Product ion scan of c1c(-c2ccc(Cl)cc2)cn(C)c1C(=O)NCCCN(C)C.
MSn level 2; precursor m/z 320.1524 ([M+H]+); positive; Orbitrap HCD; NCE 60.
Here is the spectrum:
m/z (Th) | Abundance (%) | Annotation
58.0648 | 6 | C3H8N+
84.0804 | 2 | C5H10N+
86.0960 | 3 | C5H12N+
129.1018 | 5 | C6H13N2O+
190.0416 | 12 | C11H9ClN+
218.0367 | 100 | C12H9ClNO+
